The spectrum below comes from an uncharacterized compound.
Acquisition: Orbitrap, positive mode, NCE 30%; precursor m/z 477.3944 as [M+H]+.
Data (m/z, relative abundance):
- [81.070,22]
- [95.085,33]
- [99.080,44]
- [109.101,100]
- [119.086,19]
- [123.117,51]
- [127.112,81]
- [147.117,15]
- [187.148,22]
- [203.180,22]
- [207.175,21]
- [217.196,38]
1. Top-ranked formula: C30H52O4
2. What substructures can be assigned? alcohol; steroid-type tetracycle
3. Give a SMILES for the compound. CC1(C)CCCC(C)(C2CCC3(C)C2C(O)CC2C4(C)CCC(O)C(C)(C)C4C(O)CC23C)O1
4. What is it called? Panaxatriol
5. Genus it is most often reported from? Panax
